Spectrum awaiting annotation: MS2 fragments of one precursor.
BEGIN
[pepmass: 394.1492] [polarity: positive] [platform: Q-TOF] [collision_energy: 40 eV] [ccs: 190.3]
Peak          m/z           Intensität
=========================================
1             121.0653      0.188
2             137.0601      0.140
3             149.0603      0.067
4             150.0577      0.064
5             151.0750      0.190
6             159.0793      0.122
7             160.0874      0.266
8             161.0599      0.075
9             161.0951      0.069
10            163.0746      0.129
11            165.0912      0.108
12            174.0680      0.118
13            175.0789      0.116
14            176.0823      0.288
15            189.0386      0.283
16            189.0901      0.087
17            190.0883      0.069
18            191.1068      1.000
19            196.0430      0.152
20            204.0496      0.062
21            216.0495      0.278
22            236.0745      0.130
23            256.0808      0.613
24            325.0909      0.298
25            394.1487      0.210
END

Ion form [M+H]+; neutral M computed as 394.1492 - 1.0073 = 393.1419.
120 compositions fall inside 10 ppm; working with C18H18F3N5O2 (+1.7 ppm; RDBE 11).
Breaking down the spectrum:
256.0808 C10H9F3N5+, loss of C8H10O2
236.0745 C10H8F2N5+, loss of C8H11FO2
216.0495 C7H5F3N5+, loss of C11H14O2
196.0430 C7H4F2N5+, loss of C11H15FO2
191.1068 C12H15O2+, loss of C6H4F3N5
189.0386 C6H4F3N4+, loss of C12H15NO2
151.0750 C9H11O2+, loss of C9H8F3N5
137.0601 C8H9O2+, loss of C10H10F3N5
121.0653 C8H9O+, loss of C10H10F3N5O
Fragment-to-structure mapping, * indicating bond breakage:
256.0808 *C1CCCN1c1ccc2nnc(C(F)(F)F)n2n1
216.0495 *CN(*)c1ccc2nnc(C(F)(F)F)n2n1
191.1068 *CCCC(*)c1ccc(OC)cc1OC
189.0386 *c1ccc2nnc(C(F)(F)F)n2n1
Identity: 2-(2,4-dimethoxyphenyl)-1-[3-(trifluoromethyl)-[1,2,4]triazolo[4,3-b]pyridazin-6-yl]pyrrolidine, C18H18F3N5O2, structure n1c(N2CCCC2c2ccc(OC)cc2OC)ccc2nnc(C(F)(F)F)n12.
